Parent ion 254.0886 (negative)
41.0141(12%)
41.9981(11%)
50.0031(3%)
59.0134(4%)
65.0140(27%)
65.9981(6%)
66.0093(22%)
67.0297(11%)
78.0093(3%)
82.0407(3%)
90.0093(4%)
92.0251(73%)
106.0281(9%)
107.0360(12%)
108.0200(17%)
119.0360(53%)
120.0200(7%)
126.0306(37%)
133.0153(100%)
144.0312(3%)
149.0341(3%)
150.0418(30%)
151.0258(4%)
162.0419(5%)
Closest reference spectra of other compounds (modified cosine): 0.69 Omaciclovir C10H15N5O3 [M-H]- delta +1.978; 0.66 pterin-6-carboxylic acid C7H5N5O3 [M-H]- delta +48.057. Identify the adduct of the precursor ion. [M-H]-. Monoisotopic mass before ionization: 255.0968. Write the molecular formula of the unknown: C9H13N5O4. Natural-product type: Alkaloids; Pseudoalkaloids. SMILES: Nc1nc(=O)c2ncn(COC(CO)CO)c2[nH]1. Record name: Ganciclovir. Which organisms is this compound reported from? Homo sapiens, Acremonium persicinum. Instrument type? Orbitrap ID-X. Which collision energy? NCE 60.
